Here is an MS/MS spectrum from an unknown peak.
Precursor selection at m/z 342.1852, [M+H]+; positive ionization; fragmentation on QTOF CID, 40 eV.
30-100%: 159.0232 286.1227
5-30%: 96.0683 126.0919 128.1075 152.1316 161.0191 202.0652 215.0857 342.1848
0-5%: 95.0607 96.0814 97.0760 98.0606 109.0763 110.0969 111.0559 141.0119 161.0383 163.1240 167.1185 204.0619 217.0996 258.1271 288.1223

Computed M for [M+H]+: 342.1852 - 1.0073 = 341.1779
We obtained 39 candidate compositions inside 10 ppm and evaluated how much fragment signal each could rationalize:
C16H27N3O3S +1.8 ppm, 96%
C10H28N7O2PS +4.8 ppm, 96%
C9H24FN9O2S +6.3 ppm, 97%
Coverage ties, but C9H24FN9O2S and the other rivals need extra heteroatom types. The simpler C16H27N3O3S is right (+1.8 ppm; RDBE 5).
Product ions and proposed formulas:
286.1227 C12H20N3O3S+, loss of butene (C4H8)
215.0857 C9H15N2O2S+, loss of C7H13NO
161.0191 C8H5N2S+, loss of C8H23NO3
152.1316 C9H16N2+, loss of C7H12NO3S
128.1075 C7H14NO+, loss of C9H14N2O2S
126.0919 C7H12NO+, loss of C9H16N2O2S
96.0683 C5H8N2+, loss of C11H20NO3S
Fragmentation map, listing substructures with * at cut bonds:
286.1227 *n1nc(C)c(S(=O)(=O)N2CCOCC23CCC3)c1C
215.0857 *S(=O)(=O)c1c(C)nn(CC(C)C)c1C
152.1316 *c1c(C)nn(CC(C)C)c1C
128.1075 *N1CCOCC12CCC2
It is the C16H27N3O3S compound drawn as Cc1nn(CC(C)C)c(C)c1S(=O)(=O)N1CCOCC12CCC2.
